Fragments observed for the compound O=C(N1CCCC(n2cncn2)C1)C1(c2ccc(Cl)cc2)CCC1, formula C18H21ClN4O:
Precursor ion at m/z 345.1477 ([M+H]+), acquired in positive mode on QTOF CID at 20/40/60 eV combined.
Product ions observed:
strong (>30%): 165.0471 [C10H10Cl+] 276.1157 [C16H19ClNO+] 137.0157 [C8H6Cl+] 130.0779 [C10H10+] 345.1482 [C18H22ClN4O+]
medium (5-30%): 129.0702 [C10H9+]
Ion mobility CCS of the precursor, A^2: 176.2
